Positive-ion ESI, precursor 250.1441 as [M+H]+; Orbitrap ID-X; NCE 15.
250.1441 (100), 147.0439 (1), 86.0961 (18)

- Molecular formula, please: C14H19NO3
- Product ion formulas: 86.0961 C5H12N+
- Report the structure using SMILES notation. CCCN1CCOC2c3cc(O)ccc3OCC21
- What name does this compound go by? (4aR,10bR)-rel-4-Propyl-2,3,4,4a,5,10b-hexahydrochromeno[4,3-b][1,4]oxazin-9-ol
